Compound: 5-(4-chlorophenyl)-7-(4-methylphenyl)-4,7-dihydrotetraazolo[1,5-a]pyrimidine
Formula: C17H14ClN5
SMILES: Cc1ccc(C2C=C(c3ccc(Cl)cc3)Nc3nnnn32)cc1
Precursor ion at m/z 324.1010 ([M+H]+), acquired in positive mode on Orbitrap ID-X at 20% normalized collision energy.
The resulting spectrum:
296.095, 100%; 267.081, 84%; 137.015, 80% C8H6Cl+; 159.092, 62%; 324.101, 42% C17H15ClN5+; 117.070, 36%; 132.081, 21%; 138.011, 15%; 160.076, 14%; 118.065, 14% C8H8N+; 233.120, 13%; 239.063, 11% C16H12Cl+; 117.058, 9% C8H7N+; 281.085, 9%; 254.073, 9% C16H13ClN+; 227.063, 7% C15H12Cl+; 152.026, 7% C8H7ClN+; 142.065, 6% C10H8N+; 204.033, 4%
